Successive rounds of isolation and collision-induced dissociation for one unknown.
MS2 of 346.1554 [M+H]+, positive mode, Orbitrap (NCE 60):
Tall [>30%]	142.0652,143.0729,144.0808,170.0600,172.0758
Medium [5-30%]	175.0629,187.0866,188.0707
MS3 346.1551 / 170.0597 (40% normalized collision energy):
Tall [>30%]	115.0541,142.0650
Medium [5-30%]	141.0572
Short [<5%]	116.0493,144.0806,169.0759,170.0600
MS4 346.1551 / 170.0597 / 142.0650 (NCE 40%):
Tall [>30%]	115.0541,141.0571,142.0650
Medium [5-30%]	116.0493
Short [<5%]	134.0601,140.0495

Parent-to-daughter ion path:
C21H20N3O2+, minus C10H12N2O gives C11H8NO+, minus CO gives C10H8N+
So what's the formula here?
C21H19N3O2
In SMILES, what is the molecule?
C(N)(=O)C1Cc2ccccc2CN1C(=O)c1ccc2nccc(C)c2c1
